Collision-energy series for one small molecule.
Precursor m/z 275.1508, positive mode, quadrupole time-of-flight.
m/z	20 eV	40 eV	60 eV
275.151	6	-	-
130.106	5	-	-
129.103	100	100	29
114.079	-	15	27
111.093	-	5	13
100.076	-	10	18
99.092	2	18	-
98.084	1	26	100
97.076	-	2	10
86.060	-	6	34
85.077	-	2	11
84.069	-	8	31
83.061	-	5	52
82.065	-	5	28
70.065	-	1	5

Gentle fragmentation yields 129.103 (C6H13N2O+) as the main ion, while stronger fragmentation makes 98.084 (C5H10N2+) the main ion.
{"adduct": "[M+H]+", "fragments": "129.103 C6H13N2O+, 114.079 C5H10N2O+, 111.093 C6H11N2+, 100.076 C5H10NO+, 99.092 C5H11N2+, 98.084 C5H10N2+, 97.076 C5H9N2+, 86.060 C4H8NO+", "formula": "C14H18N4O2", "smiles": "OCC1CNCCN1Cc1nc(-c2ccccc2)no1"}
